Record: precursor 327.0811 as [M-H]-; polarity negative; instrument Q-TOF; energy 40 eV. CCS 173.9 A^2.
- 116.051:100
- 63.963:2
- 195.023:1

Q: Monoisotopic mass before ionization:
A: 328.0882
Q: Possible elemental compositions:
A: C17H16N2O3S (+0.6 ppm), C12H11F3N6O2 (-3.6 ppm), C15H21O4PS (-4.4 ppm), C9H15ClF2N6O3 (+6.6 ppm), C16H19Cl2FN2 (-7.8 ppm); 78 CHNOPSFCl formulas within 10 ppm
Q: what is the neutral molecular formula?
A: C17H16N2O3S
Q: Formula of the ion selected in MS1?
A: C17H15N2O3S-
Q: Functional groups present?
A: alcohol; nitrile; sulfonamide; benzene ring
Q: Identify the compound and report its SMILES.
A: N#Cc1ccc(CS(=O)(=O)NC2c3ccccc3CC2O)cc1
